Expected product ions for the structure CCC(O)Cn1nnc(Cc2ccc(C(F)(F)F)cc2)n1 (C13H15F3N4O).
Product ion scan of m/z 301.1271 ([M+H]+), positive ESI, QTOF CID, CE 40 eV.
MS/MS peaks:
116.050=2%
127.036=11%
133.046=3%
151.036=3%
152.044=13%
154.047=4%
159.042=100% [C8H6F3+]
181.057=18%
186.053=11%
209.063=8% [C9H7F2N4+]
229.070=23% [C9H8F3N4+]
CCS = 170.4
